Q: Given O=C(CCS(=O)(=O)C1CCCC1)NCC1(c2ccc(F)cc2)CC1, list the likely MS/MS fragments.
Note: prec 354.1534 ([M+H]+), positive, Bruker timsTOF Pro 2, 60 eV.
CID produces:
1) 109.045	999 C7H6F+
2) 121.045	579 C8H6F+
3) 101.039	276
4) 102.985	185 C3H3O2S+
5) 149.077	133 C10H10F+
6) 134.053	121 C9H7F+
7) 74.990	108 C2H3OS+
8) 166.103	87 C10H13FN+
9) 147.061	69 C10H8F+
10) 129.071	62
11) 128.062	56 C10H8+
12) 133.046	50 C9H6F+
13) 137.064	46
14) 83.030	45
15) 135.052	45
16) 127.055	44
17) 124.056	43
18) 75.024	31
19) 120.995	31 C3H5O3S+
20) 136.056	28 C8H7FN+
CCS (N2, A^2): 183.7
